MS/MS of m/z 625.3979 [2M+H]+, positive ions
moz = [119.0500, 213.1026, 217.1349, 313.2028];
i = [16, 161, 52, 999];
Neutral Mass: 312.1950
Formula: C18H24N4O
Fragments: 313.2028 C18H25N4O+, 217.1349 C13H17N2O+, 213.1026 C13H13N2O+
Smiles: Cc1cc(C)n(Cc2cccc(C(=O)N3CCNC(C)C3)c2)n1
Instrument: Bruker timsTOF Pro 2
Collision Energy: 40 eV
Ccs: 254.6
